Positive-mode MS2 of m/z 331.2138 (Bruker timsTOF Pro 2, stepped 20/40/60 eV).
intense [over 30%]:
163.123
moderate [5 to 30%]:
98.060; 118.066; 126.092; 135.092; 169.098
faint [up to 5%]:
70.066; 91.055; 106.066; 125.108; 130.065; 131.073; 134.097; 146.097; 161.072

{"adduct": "[M+H]+", "candidate_formulas": "C13H29F3N4S (+0.1 ppm), C16H31N2O3P (-2.1 ppm), C17H31ClN2O2 (-2.7 ppm), C18H26N4O2 (+2.9 ppm), C13H24F2N8 (-8.1 ppm); 19 CHNOPSFCl formulas within 10 ppm", "formula": "C18H26N4O2", "precursor_ion": "C18H27N4O2+", "groups": "lactam; aniline nitrogen; urea; benzene ring; pyrrolidine", "smiles": "O=C1CCCN1CCCNC(=O)N1CCC(Nc2ccccc2)C1"}
